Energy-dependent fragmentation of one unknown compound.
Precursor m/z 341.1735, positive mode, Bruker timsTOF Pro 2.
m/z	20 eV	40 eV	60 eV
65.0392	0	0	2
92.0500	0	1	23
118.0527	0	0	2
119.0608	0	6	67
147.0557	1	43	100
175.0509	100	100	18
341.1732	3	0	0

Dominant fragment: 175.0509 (C9H7N2O2+) at low energy, 147.0557 (C8H7N2O+) at high energy.
1. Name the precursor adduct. [M+H]+
2. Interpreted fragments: 175.0509 C9H7N2O2+; 147.0557 C8H7N2O+; 119.0608 C7H7N2+; 92.0500 C6H6N+
3. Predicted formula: C17H20N6O2
4. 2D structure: Cn1c(=O)[nH]c2ccc(C(=O)N3CCC(Cn4cncn4)CC3)cc21
